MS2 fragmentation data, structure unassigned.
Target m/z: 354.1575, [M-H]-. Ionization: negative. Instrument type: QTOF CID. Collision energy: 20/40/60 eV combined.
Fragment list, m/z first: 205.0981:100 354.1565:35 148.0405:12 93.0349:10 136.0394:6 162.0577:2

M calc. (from [M-H]-): 354.1575 + 1.0073 = 355.1648 Da
My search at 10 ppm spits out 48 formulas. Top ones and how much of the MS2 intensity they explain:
C18H21N5O3 +0.9 ppm, 100%
C18H29NO2S2 +2.3 ppm, 100%
C15H22FN5O4 -2.3 ppm, 100%
C13H22ClN9O +3.4 ppm, 100%
C16H26N3O4P -3.7 ppm, 100%
Rather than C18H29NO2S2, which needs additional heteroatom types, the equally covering C18H21N5O3 is selected (+0.9 ppm, RDBE 11).
Breaking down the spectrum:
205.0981 C11H13N2O2-, loss of C7H7N3O
148.0405 C8H6NO2-, loss of C10H14N4O
136.0394 C7H6NO2-, loss of C11H14N4O
93.0349 C6H5O-, loss of C12H15N5O2
Output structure CCc1ncc(NC(=O)N2CCN(C(=O)c3cccc(O)c3)CC2)cn1, formula C18H21N5O3.
